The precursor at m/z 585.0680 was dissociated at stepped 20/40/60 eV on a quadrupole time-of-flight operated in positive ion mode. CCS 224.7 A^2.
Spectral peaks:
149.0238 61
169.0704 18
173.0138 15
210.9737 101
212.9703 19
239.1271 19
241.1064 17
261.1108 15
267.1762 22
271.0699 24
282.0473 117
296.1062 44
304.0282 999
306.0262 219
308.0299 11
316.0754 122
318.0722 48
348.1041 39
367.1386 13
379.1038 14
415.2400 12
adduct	[2M+Na]+
neutral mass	281.0390
formula	C12H12ClN3OS
fragments	304.0282 C12H12ClN3NaOS+
groups	amide; thiophene; pyrazole; aryl chloride
smiles	CC1CC1NC(=O)c1c[nH]nc1-c1ccc(Cl)s1
